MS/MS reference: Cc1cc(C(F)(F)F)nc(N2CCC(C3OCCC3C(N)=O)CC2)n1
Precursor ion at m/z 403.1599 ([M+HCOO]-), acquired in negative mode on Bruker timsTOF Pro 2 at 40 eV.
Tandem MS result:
S (over 30%): 176.044 [C6H5F3N3-]
M (5 to 30%): 177.035 / 187.038 / 199.057 / 203.084 / 269.124 / 329.145 / 340.146 / 357.157 [C16H20F3N4O2-]
